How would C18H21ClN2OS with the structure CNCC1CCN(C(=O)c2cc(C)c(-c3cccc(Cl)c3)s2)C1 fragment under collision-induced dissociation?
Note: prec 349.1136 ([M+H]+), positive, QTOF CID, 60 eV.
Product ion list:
M/Z       abundance
-------------------
127.0556  79
128.0628  164
163.0316  999
171.0272  134
172.0342  81
207.0035  25
234.9986  370
Collision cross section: 191.0
